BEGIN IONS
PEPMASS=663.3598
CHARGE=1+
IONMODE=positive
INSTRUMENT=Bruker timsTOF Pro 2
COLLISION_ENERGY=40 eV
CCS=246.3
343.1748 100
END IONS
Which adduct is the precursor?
[2M+Na]+
Q: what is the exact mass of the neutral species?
320.1848
Give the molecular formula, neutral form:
C16H24N4O3
Peak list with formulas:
343.1748 C16H24N4NaO3+
